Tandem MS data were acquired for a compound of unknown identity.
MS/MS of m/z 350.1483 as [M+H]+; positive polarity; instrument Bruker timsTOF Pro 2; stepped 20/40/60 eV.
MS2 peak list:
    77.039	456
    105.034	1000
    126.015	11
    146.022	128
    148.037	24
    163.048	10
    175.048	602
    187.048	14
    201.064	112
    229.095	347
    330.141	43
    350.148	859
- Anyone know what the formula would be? C18H18F3N3O
- Elucidated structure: O=C(NC1CCN(c2ccc(C(F)(F)F)cn2)CC1)c1ccccc1
